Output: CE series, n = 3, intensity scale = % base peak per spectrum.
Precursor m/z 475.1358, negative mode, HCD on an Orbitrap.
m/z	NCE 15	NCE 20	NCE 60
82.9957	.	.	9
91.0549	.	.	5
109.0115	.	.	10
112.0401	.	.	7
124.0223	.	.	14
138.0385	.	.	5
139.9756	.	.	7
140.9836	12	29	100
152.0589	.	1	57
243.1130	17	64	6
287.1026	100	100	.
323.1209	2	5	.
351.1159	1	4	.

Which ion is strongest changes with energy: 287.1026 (C15H15N2O4-) at the low end, 140.9836 (C6H5S2-) at the high end.
How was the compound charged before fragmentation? [M-H]-
Key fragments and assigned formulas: 287.1026 C15H15N2O4-; 243.1130 C14H15N2O2-; 140.9836 C6H5S2-; 124.0223 C6H6NS-
Molecular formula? C23H28N2O5S2
Classification: Carboxylic acids and derivatives / Amino acids, peptides, and analogues
Write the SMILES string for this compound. c1ccc(C2CN(CC(=O)O)C(=O)C(NC(CCc3ccccc3)C(=O)OCC)CS2)s1
Compound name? Temocapril
